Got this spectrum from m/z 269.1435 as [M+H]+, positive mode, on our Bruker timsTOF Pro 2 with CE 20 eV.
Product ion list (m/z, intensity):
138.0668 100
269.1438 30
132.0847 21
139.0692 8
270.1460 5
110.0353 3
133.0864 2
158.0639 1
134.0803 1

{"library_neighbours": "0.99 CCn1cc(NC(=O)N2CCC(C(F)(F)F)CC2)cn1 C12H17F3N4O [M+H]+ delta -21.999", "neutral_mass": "268.1358", "formula": "C12H20N4OS", "fragments": "138.0668 C6H8N3O+; 132.0847 C6H14NS+", "rdbe": "5", "smiles": "CCn1cc(NC(=O)N2CC(C)SC(C)C2)cn1", "name": "N-(1-ethyl-1H-pyrazol-4-yl)-2,6-dimethylthiomorpholine-4-carboxamide"}
